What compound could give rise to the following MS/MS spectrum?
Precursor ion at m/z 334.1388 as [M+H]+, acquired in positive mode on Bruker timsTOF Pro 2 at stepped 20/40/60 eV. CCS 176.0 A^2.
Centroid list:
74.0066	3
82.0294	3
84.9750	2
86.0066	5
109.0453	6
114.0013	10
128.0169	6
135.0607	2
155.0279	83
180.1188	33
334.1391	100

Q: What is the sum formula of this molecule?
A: C17H20FN3OS
Q: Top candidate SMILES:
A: CNc1snc(C)c1C(=O)N1CCC(Cc2ccc(F)cc2)C1
Q: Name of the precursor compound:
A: 4-{3-[(4-fluorophenyl)methyl]pyrrolidine-1-carbonyl}-N,3-dimethyl-1,2-thiazol-5-amine
